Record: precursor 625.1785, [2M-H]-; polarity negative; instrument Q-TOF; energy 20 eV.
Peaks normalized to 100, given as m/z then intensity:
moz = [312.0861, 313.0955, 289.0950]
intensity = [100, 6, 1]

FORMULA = C15H14F3NO3
